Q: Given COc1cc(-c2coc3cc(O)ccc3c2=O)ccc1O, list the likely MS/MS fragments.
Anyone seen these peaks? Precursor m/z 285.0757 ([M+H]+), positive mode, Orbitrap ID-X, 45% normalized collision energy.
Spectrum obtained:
strong (>30%): 270.052 253.049 225.055 285.076 137.023
medium (5-30%): 214.062 213.055 134.036 269.044 197.060 229.086 242.057
